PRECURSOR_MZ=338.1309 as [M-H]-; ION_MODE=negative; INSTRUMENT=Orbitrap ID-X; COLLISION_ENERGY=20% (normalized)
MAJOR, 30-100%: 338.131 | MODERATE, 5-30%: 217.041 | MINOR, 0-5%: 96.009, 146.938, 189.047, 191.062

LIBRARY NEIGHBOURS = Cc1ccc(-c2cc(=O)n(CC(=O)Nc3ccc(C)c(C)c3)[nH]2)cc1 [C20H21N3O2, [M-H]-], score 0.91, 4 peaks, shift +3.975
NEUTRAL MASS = 339.1383
FORMULA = C19H18FN3O2
RDBE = 12
GROUPS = amide; benzene ring; pyrazole; aryl fluoride
NAME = N-(2,5-DIMETHYLPHENYL)-2-[3-(4-FLUOROPHENYL)-5-OXO-2,5-DIHYDRO-1H-PYRAZOL-1-YL]ACETAMIDE
SMILES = Cc1ccc(C)c(NC(=O)Cn2[nH]c(-c3ccc(F)cc3)cc2=O)c1
